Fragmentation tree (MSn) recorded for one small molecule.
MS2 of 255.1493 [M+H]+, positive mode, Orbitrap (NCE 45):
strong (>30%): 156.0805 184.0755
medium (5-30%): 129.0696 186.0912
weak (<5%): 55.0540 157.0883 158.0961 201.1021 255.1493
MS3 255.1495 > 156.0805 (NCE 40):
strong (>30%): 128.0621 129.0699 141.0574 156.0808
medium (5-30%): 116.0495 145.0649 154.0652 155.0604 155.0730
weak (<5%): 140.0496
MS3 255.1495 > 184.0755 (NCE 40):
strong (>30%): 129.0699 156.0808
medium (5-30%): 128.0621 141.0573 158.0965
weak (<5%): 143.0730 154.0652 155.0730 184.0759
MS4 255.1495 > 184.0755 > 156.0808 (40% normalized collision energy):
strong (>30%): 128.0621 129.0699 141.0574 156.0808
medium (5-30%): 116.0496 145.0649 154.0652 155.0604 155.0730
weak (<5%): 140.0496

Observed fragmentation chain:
C16H19N2O+ -(C5H9NO)-> C11H10N+
C16H19N2O+ -(C4H9N)-> C12H10NO+ -(CO)-> C11H10N+
Q: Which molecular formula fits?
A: C16H18N2O
Q: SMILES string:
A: Cc1ccc2nc(C)c(C(=O)NCC3CC3)cc2c1
